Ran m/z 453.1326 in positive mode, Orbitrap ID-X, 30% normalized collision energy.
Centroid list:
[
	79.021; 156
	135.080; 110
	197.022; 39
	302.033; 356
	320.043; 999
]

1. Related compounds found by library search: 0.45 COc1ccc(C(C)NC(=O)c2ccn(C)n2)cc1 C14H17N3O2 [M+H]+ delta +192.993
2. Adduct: [M+H]+
3. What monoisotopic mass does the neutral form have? 452.1251
4. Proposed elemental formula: C23H21ClN4O4
5. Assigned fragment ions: 302.033 C14H9ClN3O3+; 135.080 C9H11O+
6. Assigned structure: COc1ccccc1CCNC(=O)c1cn(C)c2c(=O)n(-c3ccc(Cl)cc3)c(=O)[nH]c12
